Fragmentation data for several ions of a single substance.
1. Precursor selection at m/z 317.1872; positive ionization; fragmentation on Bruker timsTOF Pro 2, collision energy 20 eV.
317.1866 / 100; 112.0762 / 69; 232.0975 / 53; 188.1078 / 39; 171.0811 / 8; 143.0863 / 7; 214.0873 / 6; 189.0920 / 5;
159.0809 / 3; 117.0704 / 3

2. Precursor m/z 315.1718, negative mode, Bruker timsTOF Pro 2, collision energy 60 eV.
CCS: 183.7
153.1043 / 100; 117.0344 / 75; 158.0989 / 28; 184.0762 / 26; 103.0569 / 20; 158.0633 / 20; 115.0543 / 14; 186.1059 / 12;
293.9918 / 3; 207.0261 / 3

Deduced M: 316.1799 from 317.1872 as [M+H]+; 316.1791 from 315.1718 as [M-H]-.
Question: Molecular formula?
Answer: C18H24N2O3
Question: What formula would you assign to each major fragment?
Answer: from the [M+H]+ precursor, 232.0975 C13H14NO3+; 188.1078 C12H14NO+; 171.0811 C12H11O+; 143.0863 C11H11+; 112.0762 C6H10NO+
Question: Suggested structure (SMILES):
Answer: CC1CCN(C(=O)N2CCC(c3ccccc3C(=O)O)CC2)C1
